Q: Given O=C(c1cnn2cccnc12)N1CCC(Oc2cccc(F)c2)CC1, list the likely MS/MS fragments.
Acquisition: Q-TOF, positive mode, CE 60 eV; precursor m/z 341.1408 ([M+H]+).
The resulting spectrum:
Minor (up to 5%): 66.0342 [C4H4N+]. Intermediate (5 to 30%): 91.0294. Dominant (over 30%): 118.0403 [C6H4N3+] 146.0355.
Ion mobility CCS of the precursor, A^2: 179.4
